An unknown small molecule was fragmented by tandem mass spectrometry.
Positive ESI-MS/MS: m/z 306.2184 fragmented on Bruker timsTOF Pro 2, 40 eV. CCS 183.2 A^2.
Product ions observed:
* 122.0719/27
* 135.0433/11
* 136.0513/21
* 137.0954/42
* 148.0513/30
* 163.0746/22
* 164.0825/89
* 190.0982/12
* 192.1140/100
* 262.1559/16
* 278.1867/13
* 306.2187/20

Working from [M+H]+: M = 306.2184 - 1.0073 = 305.2111 Da.
9 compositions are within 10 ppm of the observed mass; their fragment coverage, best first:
C17H27N3O2 +2.6 ppm, 100%
C12H28ClN7 +5.4 ppm, 82%
C15H32NO3P -2.8 ppm, 37%
C16H32ClNO2 -3.4 ppm, 34%
C10H24FN9O +7.7 ppm, 27%
Selected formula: C17H27N3O2 (error +2.6 ppm, RDBE 6).
Consistent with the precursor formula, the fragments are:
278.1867 C15H24N3O2+, loss of ethylene (C2H4)
262.1559 C14H20N3O2+, loss of C3H8
192.1140 C10H14N3O+, loss of C7H14O
190.0982 C10H12N3O+, loss of C7H16O
164.0825 C8H10N3O+, loss of C9H18O
Final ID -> CCN(CC)c1ccc(NC(=O)C2CCOC2C(C)C)cn1 | C17H27N3O2
